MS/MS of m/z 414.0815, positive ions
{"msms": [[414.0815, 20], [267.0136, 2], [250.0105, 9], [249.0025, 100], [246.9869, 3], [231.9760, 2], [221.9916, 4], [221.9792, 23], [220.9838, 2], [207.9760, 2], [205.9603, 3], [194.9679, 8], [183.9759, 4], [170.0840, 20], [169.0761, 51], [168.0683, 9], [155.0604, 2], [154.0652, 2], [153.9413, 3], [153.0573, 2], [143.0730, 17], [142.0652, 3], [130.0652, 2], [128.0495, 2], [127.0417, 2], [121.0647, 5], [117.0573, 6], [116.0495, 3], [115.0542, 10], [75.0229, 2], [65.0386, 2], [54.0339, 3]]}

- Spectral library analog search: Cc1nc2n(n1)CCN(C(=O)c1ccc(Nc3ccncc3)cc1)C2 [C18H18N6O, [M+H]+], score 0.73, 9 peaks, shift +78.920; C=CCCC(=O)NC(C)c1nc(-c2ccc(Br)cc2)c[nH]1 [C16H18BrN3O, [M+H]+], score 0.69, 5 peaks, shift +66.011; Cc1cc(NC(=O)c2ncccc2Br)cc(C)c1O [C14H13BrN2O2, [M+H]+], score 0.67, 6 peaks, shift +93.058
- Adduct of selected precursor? [M+H]+
- Which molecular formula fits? C20H20BrN3O2
- Major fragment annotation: 249.0025 C11H10BrN2+, 221.9792 C9H7BrN2+, 169.0761 C11H9N2+
- Compound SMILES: O=C(NCCc1ccc(O)cc1)C1CCC2=Nc3ccc(Br)cc3CN21
- Which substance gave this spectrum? (Rac)-NMDAR antagonist 1
- Instrument: Orbitrap ID-X, MSn scans merged into one pseudo-MS2
- Energy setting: NCE 20/40/60 merged
